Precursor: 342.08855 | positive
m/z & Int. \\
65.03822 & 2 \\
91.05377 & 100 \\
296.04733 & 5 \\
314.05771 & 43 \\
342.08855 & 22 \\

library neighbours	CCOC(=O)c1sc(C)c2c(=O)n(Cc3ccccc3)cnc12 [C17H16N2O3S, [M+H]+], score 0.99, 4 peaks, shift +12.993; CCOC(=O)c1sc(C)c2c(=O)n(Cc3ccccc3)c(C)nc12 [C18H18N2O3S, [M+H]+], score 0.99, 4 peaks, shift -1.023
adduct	[M+H]+
formula	C19H16ClNO3
diagnostic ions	91.05377 = benzyl/tropylium
smiles	CCOC(=O)c1cnc2cc(Cl)ccc2c1OCc1ccccc1
instrument	Orbitrap ID-X
collision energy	merged NCE 20/30/60
